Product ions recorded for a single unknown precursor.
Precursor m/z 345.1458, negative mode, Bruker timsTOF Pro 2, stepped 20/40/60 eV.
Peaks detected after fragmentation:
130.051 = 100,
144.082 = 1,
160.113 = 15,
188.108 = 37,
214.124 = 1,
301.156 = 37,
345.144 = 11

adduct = [M-H]-
formula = C18H22N2O5
smiles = Cc1ccc(N2CCC(C(=O)N3CCOCC3C(=O)O)C2=O)cc1C
name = 4-[1-(3,4-dimethylphenyl)-2-oxopyrrolidine-3-carbonyl]morpholine-3-carboxylic acid
